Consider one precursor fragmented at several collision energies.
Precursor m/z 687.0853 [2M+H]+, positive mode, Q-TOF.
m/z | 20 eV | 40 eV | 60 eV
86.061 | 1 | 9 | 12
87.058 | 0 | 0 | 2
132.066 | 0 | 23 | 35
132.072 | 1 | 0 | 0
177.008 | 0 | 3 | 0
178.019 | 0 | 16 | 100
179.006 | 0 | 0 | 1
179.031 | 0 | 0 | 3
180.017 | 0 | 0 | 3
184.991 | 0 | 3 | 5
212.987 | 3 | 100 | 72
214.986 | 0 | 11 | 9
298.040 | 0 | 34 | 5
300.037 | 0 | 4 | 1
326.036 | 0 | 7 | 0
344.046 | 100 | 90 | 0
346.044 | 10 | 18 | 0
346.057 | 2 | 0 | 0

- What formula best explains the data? C15H15Cl2NO4
- Structure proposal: O=C(O)C1COCCN1C(=O)C1CC1c1ccc(Cl)c(Cl)c1
